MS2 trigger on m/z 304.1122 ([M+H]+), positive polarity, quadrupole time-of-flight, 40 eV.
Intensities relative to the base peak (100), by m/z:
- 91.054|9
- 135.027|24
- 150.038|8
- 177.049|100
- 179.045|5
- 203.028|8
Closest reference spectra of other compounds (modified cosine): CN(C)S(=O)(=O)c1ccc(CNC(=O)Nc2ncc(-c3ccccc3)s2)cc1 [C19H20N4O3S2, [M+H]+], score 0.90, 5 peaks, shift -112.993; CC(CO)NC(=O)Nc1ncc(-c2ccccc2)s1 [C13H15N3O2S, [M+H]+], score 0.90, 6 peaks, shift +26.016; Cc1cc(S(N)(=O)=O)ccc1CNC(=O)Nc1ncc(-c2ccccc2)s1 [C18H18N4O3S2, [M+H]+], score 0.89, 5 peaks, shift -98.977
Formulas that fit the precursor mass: C15H17N3O2S (+2.6 ppm), C12H16ClF2N5 (-4.3 ppm), C12H21ClF3NS (+4.6 ppm), C8H14FN9OS (+7.6 ppm), C7H16ClF2N7O2 (+9.0 ppm); 44 CHNOPSFCl formulas within 10 ppm
Neutral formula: C15H17N3O2S
Degrees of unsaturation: 9
Annotated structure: O=C(Nc1ncc(-c2ccccc2)s1)NC1CCOCC1
